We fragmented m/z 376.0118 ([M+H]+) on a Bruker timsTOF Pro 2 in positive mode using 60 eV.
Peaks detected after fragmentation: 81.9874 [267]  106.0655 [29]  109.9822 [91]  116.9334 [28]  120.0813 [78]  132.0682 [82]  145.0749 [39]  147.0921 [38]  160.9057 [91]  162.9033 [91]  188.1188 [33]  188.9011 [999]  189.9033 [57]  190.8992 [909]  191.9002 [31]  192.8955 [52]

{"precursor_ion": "C16H15BrN3OS+", "formula": "C16H14BrN3OS", "rdbe": "11", "smiles": "Cc1ccc(-n2nc(C)cc2NC(=O)c2sccc2Br)cc1", "name": "3-bromo-N-[3-methyl-1-(4-methylphenyl)-1H-pyrazol-5-yl]thiophene-2-carboxamide"}
